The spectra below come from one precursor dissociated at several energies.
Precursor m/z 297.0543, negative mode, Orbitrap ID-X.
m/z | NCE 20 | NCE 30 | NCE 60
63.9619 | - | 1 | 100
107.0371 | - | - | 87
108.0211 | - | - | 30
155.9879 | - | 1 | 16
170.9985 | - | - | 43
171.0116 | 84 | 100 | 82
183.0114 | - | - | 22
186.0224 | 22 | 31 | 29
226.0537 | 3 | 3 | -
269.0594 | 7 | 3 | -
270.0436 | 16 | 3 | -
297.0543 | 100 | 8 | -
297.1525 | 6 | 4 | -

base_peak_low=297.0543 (C12H13N2O5S-); base_peak_high=63.9619 (O2S-)
What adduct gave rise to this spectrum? [M-H]-. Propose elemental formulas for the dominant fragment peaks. 270.0436 C11H12NO5S-, 186.0224 C7H8NO3S-, 183.0114 C8H7O3S-, 171.0116 C7H7O3S-, 170.9985 C6H5NO3S-, 155.9879 C6H4O3S-, 63.9619 O2S-. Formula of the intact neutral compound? C12H14N2O5S. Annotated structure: COc1ccc(S(=O)(=O)NC2CCC(=O)NC2=O)cc1.
